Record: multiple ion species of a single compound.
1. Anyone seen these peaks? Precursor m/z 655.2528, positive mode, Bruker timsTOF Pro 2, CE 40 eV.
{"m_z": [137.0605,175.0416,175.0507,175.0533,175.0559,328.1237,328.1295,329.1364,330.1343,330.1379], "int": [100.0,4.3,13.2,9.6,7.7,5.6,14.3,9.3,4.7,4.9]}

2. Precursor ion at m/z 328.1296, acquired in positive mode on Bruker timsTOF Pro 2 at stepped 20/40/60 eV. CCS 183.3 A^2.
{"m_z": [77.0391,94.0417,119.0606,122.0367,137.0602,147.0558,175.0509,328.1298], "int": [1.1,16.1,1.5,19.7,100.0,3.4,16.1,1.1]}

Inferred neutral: 327.1228 from 655.2528 as [2M+H]+, 327.1223 from 328.1296 as [M+H]+
- Which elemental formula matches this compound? C17H17N3O4
- Top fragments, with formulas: from the [2M+H]+ precursor, 328.1295 C17H18N3O4+; 175.0507 C9H7N2O2+; 137.0605 C8H9O2+
- Known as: N-[(3-hydroxy-4-methoxyphenyl)methyl]-1-methyl-2-oxo-2,3-dihydro-1H-1,3-benzodiazole-5-carboxamide
- Can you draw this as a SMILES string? COc1ccc(CNC(=O)c2ccc3c(c2)[nH]c(=O)n3C)cc1O
